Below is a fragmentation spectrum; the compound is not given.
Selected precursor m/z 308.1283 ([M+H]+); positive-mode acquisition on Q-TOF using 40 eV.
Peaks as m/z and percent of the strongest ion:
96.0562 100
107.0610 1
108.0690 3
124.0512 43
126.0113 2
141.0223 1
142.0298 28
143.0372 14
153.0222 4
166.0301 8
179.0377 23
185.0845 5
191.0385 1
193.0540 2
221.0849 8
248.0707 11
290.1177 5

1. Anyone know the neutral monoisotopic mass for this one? 307.1200
2. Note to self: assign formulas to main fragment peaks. 142.0298 C9H4NO+; 124.0512 C5H6N3O+; 96.0562 C4H6N3+
3. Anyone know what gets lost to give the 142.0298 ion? C5H15ClN4
4. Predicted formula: C14H18ClN5O
5. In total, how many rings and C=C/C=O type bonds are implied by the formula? 8
6. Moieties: amide, aniline nitrogen, benzene ring, aryl chloride
7. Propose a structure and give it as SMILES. CCCNc1ccc(Cl)cc1NC(=O)CCc1nnc[nH]1
8. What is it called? N-[5-chloro-2-(propylamino)phenyl]-3-(4H-1,2,4-triazol-3-yl)propanamide
